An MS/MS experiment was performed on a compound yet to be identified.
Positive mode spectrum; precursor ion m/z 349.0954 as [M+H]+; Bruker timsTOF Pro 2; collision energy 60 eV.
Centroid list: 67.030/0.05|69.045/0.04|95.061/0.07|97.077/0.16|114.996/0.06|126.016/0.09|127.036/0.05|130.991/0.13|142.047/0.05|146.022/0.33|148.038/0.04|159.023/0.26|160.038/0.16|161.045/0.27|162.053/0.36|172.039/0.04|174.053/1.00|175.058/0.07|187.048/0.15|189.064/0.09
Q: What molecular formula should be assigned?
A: C13H15F3N4O2S
Q: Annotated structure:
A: CCn1cc(S(=O)(=O)NCCc2ccc(C(F)(F)F)cn2)cn1
